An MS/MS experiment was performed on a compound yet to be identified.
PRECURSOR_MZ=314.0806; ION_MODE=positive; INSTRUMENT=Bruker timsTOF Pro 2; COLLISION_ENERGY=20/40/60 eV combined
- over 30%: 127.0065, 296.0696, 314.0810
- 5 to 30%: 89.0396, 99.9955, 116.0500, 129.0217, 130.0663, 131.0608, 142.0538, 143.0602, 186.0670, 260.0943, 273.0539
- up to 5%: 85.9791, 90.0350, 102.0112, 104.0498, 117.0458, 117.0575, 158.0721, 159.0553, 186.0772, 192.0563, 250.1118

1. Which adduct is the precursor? [M+H]+
2. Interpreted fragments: 296.0696 C15H11ClN5+, 143.0602 C9H7N2+, 127.0065 C5H4ClN2+
3. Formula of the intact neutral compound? C15H12ClN5O
4. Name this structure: 5-chloro-2-methyl-N-[3-(1H-pyrazol-5-yl)phenyl]pyrimidine-4-carboxamide
5. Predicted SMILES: n1c(C)ncc(Cl)c1C(=O)Nc1cccc(-c2ccn[nH]2)c1
